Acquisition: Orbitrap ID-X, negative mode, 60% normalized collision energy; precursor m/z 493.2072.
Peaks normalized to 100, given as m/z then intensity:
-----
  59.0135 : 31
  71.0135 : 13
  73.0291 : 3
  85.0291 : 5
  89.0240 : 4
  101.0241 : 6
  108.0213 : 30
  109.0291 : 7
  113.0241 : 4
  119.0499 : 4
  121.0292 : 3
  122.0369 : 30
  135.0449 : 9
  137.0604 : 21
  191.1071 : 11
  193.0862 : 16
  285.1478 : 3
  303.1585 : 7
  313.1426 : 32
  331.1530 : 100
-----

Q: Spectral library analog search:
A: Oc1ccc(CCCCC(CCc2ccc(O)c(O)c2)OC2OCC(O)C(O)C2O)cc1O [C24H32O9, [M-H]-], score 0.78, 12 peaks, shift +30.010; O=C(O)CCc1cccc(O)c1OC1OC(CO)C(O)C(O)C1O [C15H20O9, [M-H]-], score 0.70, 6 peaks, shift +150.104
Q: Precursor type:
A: [M-H]-
Q: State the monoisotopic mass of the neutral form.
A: 494.2152
Q: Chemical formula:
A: C25H34O10
Q: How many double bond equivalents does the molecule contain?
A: 9
Q: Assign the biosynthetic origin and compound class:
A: Shikimates and Phenylpropanoids > Diarylheptanoids > Linear diarylheptanoids
Q: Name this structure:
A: Rubranoside A
Q: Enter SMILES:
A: O1C(CO)C(O)C(O)C(O)C1OC(CCCCc1ccc(O)c(O)c1)CCc1ccc(O)c(O)c1
